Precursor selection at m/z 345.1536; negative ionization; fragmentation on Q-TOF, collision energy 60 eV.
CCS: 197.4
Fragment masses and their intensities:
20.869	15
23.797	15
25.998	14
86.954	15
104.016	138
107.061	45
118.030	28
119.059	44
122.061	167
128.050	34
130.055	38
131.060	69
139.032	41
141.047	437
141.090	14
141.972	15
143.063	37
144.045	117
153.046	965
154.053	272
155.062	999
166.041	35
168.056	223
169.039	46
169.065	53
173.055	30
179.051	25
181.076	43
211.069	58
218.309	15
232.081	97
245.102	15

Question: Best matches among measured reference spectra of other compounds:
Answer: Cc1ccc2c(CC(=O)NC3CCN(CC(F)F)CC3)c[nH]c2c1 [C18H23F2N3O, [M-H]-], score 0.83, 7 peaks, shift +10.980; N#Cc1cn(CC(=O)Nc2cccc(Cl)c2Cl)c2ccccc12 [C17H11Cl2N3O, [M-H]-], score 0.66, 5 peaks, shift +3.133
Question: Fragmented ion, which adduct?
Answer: [M-H]-
Question: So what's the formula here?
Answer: C18H20F2N4O
Question: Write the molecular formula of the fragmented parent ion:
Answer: C18H19F2N4O-
Question: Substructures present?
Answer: urea; benzene ring; pyrazole
Question: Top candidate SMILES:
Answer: Cc1ccccc1-n1ncc(NC(=O)NC23CCCC2C3)c1C(F)F
Question: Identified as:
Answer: rac-3-[(1R,5R)-bicyclo[3.1.0]hexan-1-yl]-1-[5-(difluoromethyl)-1-(2-methylphenyl)-1H-pyrazol-4-yl]urea
